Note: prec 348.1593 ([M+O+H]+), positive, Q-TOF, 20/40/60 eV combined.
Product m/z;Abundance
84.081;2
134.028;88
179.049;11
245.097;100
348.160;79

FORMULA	C14H25N3O4S
FRAGMENTS	245.097 C10H17N2O3S+; 134.028 C4H8NO2S+
SMILES	C1CCC(NC(=O)CN2CCCS2(=O)=O)C1N1CCC(O)C1
NAME	2-(1,1-dioxo-1lambda6,2-thiazolidin-2-yl)-N-[(1R,2S)-2-(3-hydroxypyrrolidin-1-yl)cyclopentyl]acetamide
